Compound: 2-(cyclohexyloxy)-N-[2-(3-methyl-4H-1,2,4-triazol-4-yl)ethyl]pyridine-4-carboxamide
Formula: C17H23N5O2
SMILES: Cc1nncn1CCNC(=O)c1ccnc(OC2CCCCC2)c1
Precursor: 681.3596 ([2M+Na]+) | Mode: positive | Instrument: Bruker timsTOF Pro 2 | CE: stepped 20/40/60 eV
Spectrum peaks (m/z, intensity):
129.1017 6
247.1430 8
248.1791 3
270.1005 6
352.1737 100
